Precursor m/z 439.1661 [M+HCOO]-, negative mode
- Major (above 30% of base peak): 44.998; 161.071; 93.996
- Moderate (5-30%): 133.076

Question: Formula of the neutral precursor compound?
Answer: C18H26N4O4S
Question: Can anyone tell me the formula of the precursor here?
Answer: C19H27N4O6S-
Question: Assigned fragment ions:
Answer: 93.996 CH4NO2S-
Question: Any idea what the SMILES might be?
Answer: Cc1nn(CCNC(=O)C2CCN(S(C)(=O)=O)CC2)c(C)c1-c1ccco1
Question: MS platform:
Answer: Orbitrap ID-X
Question: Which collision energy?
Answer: 60% (normalized)
